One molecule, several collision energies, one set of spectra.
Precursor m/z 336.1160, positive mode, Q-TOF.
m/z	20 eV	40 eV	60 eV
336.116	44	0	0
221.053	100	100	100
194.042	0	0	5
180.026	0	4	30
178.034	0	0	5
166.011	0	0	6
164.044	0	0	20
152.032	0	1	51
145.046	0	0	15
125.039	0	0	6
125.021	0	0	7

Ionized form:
[M+H]+
Assigned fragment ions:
221.053 C11H7F2N2O+; 164.044 C7H6N3O2+
Elemental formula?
C16H15F2N3O3
Structure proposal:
Cn1cc(C(=O)N2CCC(C(=O)O)C2)c(-c2ccc(F)cc2F)n1
